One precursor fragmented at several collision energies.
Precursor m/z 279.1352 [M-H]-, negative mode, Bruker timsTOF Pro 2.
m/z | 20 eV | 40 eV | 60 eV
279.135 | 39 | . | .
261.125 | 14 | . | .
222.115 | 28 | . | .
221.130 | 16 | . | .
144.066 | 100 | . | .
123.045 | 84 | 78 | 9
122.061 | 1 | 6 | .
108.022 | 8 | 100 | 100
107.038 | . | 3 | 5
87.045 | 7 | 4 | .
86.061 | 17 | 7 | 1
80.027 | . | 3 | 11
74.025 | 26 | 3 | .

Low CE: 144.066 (C6H10NO3-) most intense. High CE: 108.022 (C6H4O2-) most intense.
{"fragments": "261.125 C14H17N2O3-, 222.115 C12H16NO3-, 221.130 C12H17N2O2-, 144.066 C6H10NO3-, 123.045 C7H7O2-, 108.022 C6H4O2-, 86.061 C4H8NO-, 80.027 C5H4O-", "formula": "C14H20N2O4", "smiles": "COc1cccc(OCC(=O)NCC(C)(C)C(N)=O)c1", "name": "3-[2-(3-methoxyphenoxy)acetamido]-2,2-dimethylpropanamide"}
